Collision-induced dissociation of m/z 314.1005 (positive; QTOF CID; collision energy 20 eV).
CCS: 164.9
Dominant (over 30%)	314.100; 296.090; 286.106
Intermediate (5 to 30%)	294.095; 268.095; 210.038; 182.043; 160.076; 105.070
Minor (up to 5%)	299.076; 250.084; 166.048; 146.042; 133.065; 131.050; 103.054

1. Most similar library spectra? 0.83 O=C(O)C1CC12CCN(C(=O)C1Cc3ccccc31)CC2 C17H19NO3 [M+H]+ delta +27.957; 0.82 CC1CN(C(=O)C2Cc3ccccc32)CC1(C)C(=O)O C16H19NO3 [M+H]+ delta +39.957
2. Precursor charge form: [M+H]+
3. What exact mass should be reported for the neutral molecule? 313.0926
4. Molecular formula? C15H14F3NO3
5. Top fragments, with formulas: 296.090 C15H13F3NO2+, 294.095 C15H14F2NO3+, 286.106 C14H15F3NO2+, 268.095 C14H13F3NO+, 210.038 C7H7F3NO3+
6. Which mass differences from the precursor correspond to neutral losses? H2O (water) to 296.090; FH (hydrogen fluoride) to 294.095; CO (carbon monoxide) to 286.106; CH2O2 (formic acid (or H2O + CO)) to 268.095
7. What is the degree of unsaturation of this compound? 8
8. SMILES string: O=C(C1Cc2ccccc21)N1CCC(C(=O)O)(C(F)(F)F)C1
9. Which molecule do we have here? 1-{bicyclo[4.2.0]octa-1,3,5-triene-7-carbonyl}-3-(trifluoromethyl)pyrrolidine-3-carboxylic acid
